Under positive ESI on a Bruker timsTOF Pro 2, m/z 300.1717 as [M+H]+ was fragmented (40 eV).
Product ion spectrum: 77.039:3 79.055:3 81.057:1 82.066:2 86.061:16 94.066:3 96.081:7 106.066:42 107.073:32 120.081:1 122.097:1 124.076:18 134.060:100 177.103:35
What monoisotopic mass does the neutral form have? 299.1634. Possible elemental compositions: C17H21N3O2 (+3.5 ppm), C11H23F2N3O4 (-4.1 ppm), C9H25N5O4S (+5.7 ppm), C12H19F2N7 (-8.6 ppm); 22 CHNOPSFCl formulas within 10 ppm. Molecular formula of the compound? C17H21N3O2. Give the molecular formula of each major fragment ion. 177.103 C10H13N2O+; 134.060 C8H8NO+; 124.076 C7H10NO+; 107.073 C7H9N+; 106.066 C7H8N+. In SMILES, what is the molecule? Cc1ccc(CC(=O)N2CCOCC2c2cccn2C)cn1.
